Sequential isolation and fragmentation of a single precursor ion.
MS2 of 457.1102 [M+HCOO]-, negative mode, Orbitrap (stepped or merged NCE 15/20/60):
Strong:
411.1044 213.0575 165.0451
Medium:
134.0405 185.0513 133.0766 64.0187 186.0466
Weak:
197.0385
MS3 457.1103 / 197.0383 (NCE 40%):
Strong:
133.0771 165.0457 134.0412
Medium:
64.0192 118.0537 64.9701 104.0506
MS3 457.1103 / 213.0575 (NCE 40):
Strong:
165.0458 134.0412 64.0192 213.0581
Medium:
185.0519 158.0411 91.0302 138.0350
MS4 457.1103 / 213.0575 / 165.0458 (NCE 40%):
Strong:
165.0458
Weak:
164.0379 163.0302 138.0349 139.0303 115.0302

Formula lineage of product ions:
C20H18FN6O4S-, minus C12H9FN4O2 gives C8H9N2O2S-
FORMULA: C19H17FN6O2S
SMILES: CNS(=O)(=O)c1ccc(CNc2ccc3nnc(-c4ccccc4F)n3n2)cc1
